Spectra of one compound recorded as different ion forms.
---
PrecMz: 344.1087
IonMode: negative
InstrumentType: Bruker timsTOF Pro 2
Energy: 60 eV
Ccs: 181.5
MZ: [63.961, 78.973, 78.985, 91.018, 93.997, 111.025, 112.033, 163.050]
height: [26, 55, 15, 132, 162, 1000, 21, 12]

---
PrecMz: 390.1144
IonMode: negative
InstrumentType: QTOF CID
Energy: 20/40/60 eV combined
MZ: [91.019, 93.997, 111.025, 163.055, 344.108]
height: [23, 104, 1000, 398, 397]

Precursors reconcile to 345.1160 from 344.1087 as [M-H]-; 345.1162 from 390.1144 as [M+HCOO]-.
1. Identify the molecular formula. C14H20FN3O4S
2. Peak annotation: from the [M+HCOO]- precursor, 344.108 C14H19FN3O4S-, 163.055 C5H11N2O2S-, 111.025 C6H4FO-, 93.997 CH4NO2S-
3. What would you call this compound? N-[2-(4-fluorophenoxy)ethyl]-4-methanesulfonylpiperazine-1-carboxamide
4. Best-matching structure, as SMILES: O=S(C)(=O)N1CCN(C(=O)NCCOc2ccc(F)cc2)CC1
